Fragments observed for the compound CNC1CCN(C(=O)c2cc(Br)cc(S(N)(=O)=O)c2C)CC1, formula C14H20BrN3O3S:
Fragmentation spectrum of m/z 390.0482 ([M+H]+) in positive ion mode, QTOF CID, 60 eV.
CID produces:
+++ (30-100%) at m/z 166.9499	194.9445.
++ (5-30%) at m/z 103.0415	108.0035	154.9494	181.9602	182.9440	199.9709	200.9535	230.9104	258.9067	275.9336.
